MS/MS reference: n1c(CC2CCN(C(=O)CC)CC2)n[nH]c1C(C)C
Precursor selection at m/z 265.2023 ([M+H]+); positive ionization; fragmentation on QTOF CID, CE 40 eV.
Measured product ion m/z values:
major: 192.150 [C11H18N3+] 209.176 [C11H21N4+]
moderate: 180.150 [C10H18N3+] 138.103 [C7H12N3+] 150.103 [C8H12N3+] 126.103 [C6H12N3+] 164.119 [C9H14N3+] 207.161 [C11H19N4+]
minor: 125.095 [C8H13O+] 124.087 [C6H10N3+] 177.126 82.066 [C5H8N+] 176.118 [C10H14N3+]
